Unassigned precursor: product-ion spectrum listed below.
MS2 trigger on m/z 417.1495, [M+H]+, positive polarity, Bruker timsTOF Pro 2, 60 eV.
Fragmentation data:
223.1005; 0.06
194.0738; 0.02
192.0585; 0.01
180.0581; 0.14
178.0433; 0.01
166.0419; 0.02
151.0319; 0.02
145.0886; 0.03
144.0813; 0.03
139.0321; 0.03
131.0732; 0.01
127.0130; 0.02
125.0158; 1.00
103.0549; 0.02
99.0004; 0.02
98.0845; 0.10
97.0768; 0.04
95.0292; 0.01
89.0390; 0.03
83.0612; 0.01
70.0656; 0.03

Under [M+H]+, neutral M equals 417.1495 - 1.0073 = 416.1422 Da.
Neutral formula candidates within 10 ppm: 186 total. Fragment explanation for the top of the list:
C16H19F3N6O4 +0.6 ppm, 100%
C17H23F2N4O4P -0.7 ppm, 100%
C18H23ClF2N4O3 -1.1 ppm, 100%
C21H22ClFN4O2 +1.7 ppm, 100%
Tie-break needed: C21H22ClFN4O2 = C16H19F3N6O4 on fragment coverage. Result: C21H22ClFN4O2 (+1.7 ppm, RDBE 12).
MS2 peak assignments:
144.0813 C10H10N+, loss of C11H13ClFN3O2
125.0158 C7H6Cl+, loss of C14H17FN4O2; chlorobenzyl
98.0845 C5H10N2+, loss of C16H13ClFN2O2
97.0768 C5H9N2+, loss of C16H14ClFN2O2
89.0390 C7H5+, loss of C14H18ClFN4O2
70.0656 C4H8N+, loss of C17H15ClFN3O2
Substructures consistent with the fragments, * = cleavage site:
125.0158 *Cc1cccc(Cl)c1
89.0390 *Cc1cccc(*)c1
Solution: 1-[(3-chlorophenyl)methyl]-4-({3-[(4-fluorophenoxy)methyl]-1,2,4-oxadiazol-5-yl}methyl)piperazine (C21H22ClFN4O2), SMILES Fc1ccc(OCc2noc(CN3CCN(Cc4cccc(Cl)c4)CC3)n2)cc1.
